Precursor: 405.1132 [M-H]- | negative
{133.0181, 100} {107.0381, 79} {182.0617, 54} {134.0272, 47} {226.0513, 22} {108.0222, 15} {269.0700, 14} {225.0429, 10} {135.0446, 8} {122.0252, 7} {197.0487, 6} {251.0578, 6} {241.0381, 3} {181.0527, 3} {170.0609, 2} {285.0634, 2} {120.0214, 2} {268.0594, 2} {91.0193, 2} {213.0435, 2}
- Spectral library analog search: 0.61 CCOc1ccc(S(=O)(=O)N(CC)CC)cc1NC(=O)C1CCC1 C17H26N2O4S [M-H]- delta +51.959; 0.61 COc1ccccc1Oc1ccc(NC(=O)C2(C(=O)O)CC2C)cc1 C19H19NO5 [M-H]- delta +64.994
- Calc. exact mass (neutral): 406.1199
- Which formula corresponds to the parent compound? C19H22N2O6S
- Can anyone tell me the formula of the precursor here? C19H21N2O6S-
- In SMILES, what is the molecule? c1ccc(C(=O)Nc2cc(S(=O)(=O)N(CC)CC)ccc2O)c2c1OCCO2
- Instrument: Bruker timsTOF Pro 2
- Collision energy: 60 eV
- CCS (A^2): 199.1
